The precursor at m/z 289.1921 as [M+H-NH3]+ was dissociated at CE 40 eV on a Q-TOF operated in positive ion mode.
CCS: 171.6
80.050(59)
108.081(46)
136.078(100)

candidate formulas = C15H32NO3P (-2.0 ppm), C17H27N3O2 (+3.4 ppm), C14H31N3O2S (-7.6 ppm), C10H24FN9O (+8.5 ppm), C22H27N (-9.8 ppm); 10 CHNOPSFCl formulas within 10 ppm
formula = C17H27N3O2
groups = amide
smiles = CC(C)c1[nH]ccc1C(=O)NC(CC(N)=O)C1CCCCC1
